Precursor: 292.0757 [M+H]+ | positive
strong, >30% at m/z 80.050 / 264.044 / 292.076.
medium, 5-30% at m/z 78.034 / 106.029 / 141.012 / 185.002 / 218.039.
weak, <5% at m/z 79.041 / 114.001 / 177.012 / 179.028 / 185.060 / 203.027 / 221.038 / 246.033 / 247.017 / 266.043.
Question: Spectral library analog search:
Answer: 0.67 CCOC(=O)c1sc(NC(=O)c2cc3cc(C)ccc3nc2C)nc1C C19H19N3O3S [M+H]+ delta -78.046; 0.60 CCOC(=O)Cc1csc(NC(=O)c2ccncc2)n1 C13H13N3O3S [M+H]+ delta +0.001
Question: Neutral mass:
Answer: 291.0678
Question: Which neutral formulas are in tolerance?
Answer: C13H10F5NO (+0.6 ppm), C7H12F3N3O6 (+2.1 ppm), C13H13N3O3S (+2.3 ppm), C8H8F3N7O2 (-2.5 ppm), C13H16ClF2NS (+8.3 ppm); 49 CHNOPSFCl formulas within 10 ppm
Question: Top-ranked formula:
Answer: C13H13N3O3S
Question: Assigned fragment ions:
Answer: 264.044 C11H10N3O3S+, 185.002 C6H5N2O3S+, 80.050 C5H6N+
Question: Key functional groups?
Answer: ester; amide; pyridine; thiazole
Question: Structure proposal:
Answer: c1cncc(C(=O)Nc2nc(C)c(C(=O)OCC)s2)c1
Question: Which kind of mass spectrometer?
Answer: Bruker timsTOF Pro 2
Question: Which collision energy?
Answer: 20/40/60 eV combined
Question: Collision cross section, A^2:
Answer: 171.8
